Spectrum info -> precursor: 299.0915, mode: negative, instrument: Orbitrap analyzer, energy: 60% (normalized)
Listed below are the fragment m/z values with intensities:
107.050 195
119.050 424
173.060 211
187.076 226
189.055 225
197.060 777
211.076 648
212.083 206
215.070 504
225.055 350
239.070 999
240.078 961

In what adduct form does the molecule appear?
[M-H]-
Write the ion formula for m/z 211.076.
C14H11O2-
What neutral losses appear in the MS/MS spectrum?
C3H6O2 (C3H6O2 (methyl acetate or propionic acid)) to 225.055
Neutral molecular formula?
C17H16O5
RDB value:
10
Q: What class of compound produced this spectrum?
Depsides and depsidones
Which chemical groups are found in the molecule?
lactone, phenol, benzene ring
SMILES:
Cc1cc(O)c(C)c2c1Oc1c(C)c(O)cc(C)c1C(=O)O2
